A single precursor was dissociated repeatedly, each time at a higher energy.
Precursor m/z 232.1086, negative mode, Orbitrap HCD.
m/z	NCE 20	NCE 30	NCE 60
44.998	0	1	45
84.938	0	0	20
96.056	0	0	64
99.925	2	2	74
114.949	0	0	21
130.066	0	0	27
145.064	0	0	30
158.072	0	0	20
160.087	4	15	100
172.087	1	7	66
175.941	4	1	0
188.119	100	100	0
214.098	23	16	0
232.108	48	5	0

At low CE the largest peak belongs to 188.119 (C11H14N3-); by high CE, 160.087 (C9H10N3-) is largest.
ADDUCT: [M-H]-
FRAGMENTS: 214.098 C12H12N3O-; 188.119 C11H14N3-; 172.087 C10H10N3-; 160.087 C9H10N3-; 158.072 C9H8N3-; 145.064 C8H7N3-; 44.998 CHO2-
FORMULA: C12H15N3O2
SMILES: Cc1cc2nc(C)c(CCC(=O)O)c(C)n2n1
